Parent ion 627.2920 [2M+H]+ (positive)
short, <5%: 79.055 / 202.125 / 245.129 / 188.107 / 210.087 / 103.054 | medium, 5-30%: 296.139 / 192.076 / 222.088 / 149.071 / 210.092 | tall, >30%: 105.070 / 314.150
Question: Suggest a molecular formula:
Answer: C17H19N3O3
Question: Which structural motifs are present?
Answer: amide, lactam, benzene ring
Question: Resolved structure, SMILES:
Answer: O=C(NCC1CC(=O)N(CCc2ccccc2)C1)c1ccon1
Question: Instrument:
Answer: Bruker timsTOF Pro 2
Question: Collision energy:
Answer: 60 eV
Question: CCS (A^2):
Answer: 240.1
